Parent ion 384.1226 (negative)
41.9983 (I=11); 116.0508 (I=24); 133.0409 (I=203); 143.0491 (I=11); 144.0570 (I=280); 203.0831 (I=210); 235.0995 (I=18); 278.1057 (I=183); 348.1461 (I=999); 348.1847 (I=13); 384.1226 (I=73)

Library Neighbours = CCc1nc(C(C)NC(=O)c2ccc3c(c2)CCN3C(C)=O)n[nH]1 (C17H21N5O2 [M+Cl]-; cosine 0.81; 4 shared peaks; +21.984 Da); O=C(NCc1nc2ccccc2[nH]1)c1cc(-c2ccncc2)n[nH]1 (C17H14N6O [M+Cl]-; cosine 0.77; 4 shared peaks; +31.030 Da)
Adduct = [M+Cl]-
Formula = C19H19N5O2
Fragments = 348.1461 C19H18N5O2-; 203.0831 C11H11N2O2-; 144.0570 C8H6N3-; 133.0409 C7H5N2O-
Smiles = CC(C)C(=O)Nc1cccc(NC(=O)c2cccc(-c3ncn[nH]3)c2)c1
Instrument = Orbitrap ID-X
Collision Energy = NCE 15/20/60 merged
